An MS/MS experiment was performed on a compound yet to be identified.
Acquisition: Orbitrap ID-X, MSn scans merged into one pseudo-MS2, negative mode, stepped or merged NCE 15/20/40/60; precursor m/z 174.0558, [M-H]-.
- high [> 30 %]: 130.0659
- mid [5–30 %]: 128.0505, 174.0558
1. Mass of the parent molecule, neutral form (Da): 175.0633
2. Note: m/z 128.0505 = C9H6N-
3. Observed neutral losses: CO2 (carbon dioxide) to 130.0659; CH2O2 (formic acid (or H2O + CO)) to 128.0505
4. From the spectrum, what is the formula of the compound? C10H9NO2
5. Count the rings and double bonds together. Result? 7
6. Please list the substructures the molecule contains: carboxylic acid; nitrile; benzene ring
7. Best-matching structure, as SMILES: CCc1ccc(C(=O)O)cc1C#N
8. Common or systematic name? 3-cyano-4-ethylbenzoic acid
